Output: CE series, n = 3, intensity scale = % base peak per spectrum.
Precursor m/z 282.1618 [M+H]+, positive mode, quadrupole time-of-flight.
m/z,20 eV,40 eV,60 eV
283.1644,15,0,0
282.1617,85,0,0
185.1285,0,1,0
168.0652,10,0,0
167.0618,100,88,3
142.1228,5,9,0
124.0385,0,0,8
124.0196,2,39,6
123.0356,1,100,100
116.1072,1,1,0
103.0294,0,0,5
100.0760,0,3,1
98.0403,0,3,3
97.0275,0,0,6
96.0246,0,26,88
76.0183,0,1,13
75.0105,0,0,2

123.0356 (C6H4FN2+) becomes the base peak at high energy, while 167.0618 (C8H8FN2O+) holds that role at low energy.
Peak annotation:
167.0618 C8H8FN2O+; 124.0196 C6H3FNO+; 123.0356 C6H4FN2+; 96.0246 C5H3FN+; 76.0183 C5H2N+
Identify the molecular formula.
C14H20FN3O2
Suggested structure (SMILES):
CCC1CN(CCNC(=O)c2ncccc2F)CCO1
